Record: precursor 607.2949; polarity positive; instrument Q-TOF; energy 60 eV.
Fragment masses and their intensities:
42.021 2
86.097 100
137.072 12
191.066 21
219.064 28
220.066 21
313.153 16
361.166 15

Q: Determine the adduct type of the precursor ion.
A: [2M+H]+
Q: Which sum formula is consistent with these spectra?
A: C13H17N7O2
Q: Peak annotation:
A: 137.072 C7H9N2O+, 86.097 C5H12N+
Q: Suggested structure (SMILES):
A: c1(-c2nnc[nH]2)noc(C(NCc2ccon2)C(C)(C)C)n1
Q: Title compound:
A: {2,2-dimethyl-1-[3-(4H-1,2,4-triazol-3-yl)-1,2,4-oxadiazol-5-yl]propyl}[(1,2-oxazol-3-yl)methyl]amine
